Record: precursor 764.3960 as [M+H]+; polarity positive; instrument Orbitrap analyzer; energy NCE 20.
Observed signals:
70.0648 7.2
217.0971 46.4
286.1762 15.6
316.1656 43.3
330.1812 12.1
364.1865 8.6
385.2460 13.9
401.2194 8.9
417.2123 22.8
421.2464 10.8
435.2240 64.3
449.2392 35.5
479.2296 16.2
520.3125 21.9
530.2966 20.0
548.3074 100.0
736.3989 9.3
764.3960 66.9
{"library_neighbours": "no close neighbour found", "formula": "C39H53N7O9", "precursor_ion": "C39H54N7O9+", "diagnostic_ions": "70.0648 = pyrrolinium (proline/pyrrolidine immonium)", "class": "Carboxylic acids and derivatives / Amino acids, peptides, and analogues", "groups": "lactam, phenol, alcohol, benzene ring, pyrrolidine", "smiles": "CCC(C)C1NC(=O)C2CCCN2C(=O)C(C(C)C)NC(=O)c2ccccc2NC(=O)C(Cc2ccc(O)cc2)NC(=O)C(C)NC(=O)C(C(C)O)NC1=O"}
